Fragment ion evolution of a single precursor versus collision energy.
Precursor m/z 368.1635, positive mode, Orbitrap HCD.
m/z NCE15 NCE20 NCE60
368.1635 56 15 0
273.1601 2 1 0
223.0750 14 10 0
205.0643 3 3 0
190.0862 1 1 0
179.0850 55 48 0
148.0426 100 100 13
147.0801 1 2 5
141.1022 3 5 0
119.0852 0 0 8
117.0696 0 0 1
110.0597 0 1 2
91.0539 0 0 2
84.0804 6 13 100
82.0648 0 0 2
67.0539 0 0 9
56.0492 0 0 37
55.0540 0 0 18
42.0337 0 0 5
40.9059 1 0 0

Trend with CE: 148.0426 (C5H10NO2S+) dominant early, 84.0804 (C5H10N+) dominant late.
Adduct: [M+H]+
Fragments: 179.0850 C6H15N2O2S+; 148.0426 C5H10NO2S+; 84.0804 C5H10N+; 56.0492 C3H6N+; 55.0540 C4H7+
Formula: C17H25N3O4S
Smiles: CNS(=O)(=O)C1CCN(C(=O)NC2COc3c(C)cccc3C2)CC1
